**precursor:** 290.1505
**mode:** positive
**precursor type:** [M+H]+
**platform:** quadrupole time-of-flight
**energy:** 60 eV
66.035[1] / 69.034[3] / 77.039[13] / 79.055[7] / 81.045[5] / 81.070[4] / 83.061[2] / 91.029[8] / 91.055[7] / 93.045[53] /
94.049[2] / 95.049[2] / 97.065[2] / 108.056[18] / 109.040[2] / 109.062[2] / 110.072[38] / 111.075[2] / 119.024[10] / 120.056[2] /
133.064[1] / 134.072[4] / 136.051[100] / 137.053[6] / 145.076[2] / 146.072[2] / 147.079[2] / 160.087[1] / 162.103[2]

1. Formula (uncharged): C15H19N3O3
2. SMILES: CC(=O)Nc1cccnc1NC(=O)C1CCOC1C1CC1
3. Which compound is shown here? rac-(2R,3S)-2-cyclopropyl-N-(3-acetamidopyridin-2-yl)oxolane-3-carboxamide
